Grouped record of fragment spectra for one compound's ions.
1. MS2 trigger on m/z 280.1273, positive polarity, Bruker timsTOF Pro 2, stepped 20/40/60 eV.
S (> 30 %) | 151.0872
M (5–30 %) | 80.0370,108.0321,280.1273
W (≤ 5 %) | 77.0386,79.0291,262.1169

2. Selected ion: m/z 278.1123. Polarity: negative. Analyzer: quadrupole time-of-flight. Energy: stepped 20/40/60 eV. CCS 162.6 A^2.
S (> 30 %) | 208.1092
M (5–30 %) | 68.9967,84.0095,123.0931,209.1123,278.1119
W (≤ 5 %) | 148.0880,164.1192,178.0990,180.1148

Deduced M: 279.1200 from 280.1273 as [M+H]+; 279.1196 from 278.1123 as [M-H]-.
What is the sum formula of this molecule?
C11H16F3N3O2
Label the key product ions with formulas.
from the [M-H]- precursor, 208.1092 C10H14N3O2-; 164.1192 C9H14N3-; 123.0931 C7H11N2-; 84.0095 C3H2NO2-; 68.9967 CF3-
Propose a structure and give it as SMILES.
CC(C)Cc1cc(C(=O)NCC(O)C(F)(F)F)[nH]n1
